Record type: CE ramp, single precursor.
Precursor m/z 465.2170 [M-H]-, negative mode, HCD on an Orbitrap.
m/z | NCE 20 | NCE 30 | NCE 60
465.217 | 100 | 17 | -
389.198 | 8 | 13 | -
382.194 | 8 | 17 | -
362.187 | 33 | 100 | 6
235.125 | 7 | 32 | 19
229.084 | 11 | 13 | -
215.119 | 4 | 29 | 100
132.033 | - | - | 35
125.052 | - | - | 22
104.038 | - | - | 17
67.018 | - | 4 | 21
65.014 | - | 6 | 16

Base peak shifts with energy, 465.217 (C23H26FN8O2-) first, then 215.119 (C13H15N2O-) at the top of the ramp.
Fragment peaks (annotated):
235.125 C13H16FN2O-, 229.084 C10H9N6O-, 215.119 C13H15N2O-, 125.052 C6H6FN2-, 67.018 C4H3O-
Which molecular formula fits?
C23H27FN8O2
Which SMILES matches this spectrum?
O=C(Nc1ccc(F)c(NC(=O)C2CCCCC2)c1)C1CCN(c2ccc3nnnn3n2)CC1
